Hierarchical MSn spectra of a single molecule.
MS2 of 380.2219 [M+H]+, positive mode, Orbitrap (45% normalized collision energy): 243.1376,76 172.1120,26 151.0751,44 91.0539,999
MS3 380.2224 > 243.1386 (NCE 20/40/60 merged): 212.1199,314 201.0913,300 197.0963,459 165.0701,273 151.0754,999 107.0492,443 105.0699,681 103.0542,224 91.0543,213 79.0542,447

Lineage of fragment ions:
C24H30NO3+ -(C8H11NO)-> C16H19O2+
FORMULA	C24H29NO3
CLASS	Organoheterocyclic compounds > Piperidines > Benzylpiperidines
SMILES	COc1cc2c(cc1OC)C(=O)C(CC1CCN(Cc3ccccc3)CC1)C2
NAME	donepezil
